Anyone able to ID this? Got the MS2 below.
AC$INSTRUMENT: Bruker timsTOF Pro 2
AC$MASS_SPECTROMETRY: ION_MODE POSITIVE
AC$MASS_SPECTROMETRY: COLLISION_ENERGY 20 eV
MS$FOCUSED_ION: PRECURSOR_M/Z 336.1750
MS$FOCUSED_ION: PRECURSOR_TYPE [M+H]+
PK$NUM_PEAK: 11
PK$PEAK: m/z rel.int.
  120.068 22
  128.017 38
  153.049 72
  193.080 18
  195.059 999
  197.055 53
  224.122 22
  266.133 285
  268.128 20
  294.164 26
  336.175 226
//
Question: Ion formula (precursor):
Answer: C17H26N3O2S+
Question: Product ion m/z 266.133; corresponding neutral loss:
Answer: C4H6O
Question: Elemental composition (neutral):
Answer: C17H25N3O2S
Question: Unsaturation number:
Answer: 7
Question: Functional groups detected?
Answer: amide; tertiary amine; thiazole
Question: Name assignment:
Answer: N-cyclopropyl-N-[4-({cyclopropyl[(oxolan-3-yl)methyl]amino}methyl)-1,3-thiazol-2-yl]acetamide
Question: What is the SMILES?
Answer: CC(=O)N(c1nc(CN(CC2CCOC2)C2CC2)cs1)C1CC1
